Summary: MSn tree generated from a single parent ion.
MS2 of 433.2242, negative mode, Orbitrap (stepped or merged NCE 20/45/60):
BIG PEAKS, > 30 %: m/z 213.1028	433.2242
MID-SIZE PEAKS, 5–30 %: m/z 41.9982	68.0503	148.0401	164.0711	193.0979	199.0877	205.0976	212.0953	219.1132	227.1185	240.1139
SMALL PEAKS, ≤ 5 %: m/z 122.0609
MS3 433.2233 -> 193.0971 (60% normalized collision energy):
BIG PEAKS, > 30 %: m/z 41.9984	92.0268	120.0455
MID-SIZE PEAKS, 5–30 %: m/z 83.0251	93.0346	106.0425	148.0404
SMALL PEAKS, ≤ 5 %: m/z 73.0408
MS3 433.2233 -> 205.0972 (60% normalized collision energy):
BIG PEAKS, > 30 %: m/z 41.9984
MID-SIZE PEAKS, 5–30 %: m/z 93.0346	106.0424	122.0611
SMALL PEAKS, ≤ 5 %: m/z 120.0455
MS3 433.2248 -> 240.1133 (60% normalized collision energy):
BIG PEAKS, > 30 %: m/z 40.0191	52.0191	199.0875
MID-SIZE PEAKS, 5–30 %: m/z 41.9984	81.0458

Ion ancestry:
C25H29N4O3- -(C15H16N2O)-> C10H13N2O2-
C25H29N4O3- -(C14H16N2O)-> C11H13N2O2-
C25H29N4O3- -(C11H15NO2)-> C14H14N3O-
{"adduct": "[M-H]-", "formula": "C25H30N4O3", "smiles": "c1cc(CNC(=O)CN2CCC3(CC2)N=C(c2ccc(C)c(C)c2)C(=O)N3)cc(OC)c1"}
